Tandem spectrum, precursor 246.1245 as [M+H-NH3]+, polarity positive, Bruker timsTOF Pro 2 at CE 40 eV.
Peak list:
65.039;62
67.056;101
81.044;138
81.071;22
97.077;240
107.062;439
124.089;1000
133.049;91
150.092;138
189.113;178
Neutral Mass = 262.1430
Precursor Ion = C13H16N3O2+
Fragments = 124.089 C6H10N3+, 107.062 C6H7N2+, 97.077 C5H9N2+
Formula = C13H18N4O2
Rdbe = 7
Groups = amide, pyrazole
Smiles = CC(Cn1cccn1)(NC(=O)C1CC=CC1)C(N)=O
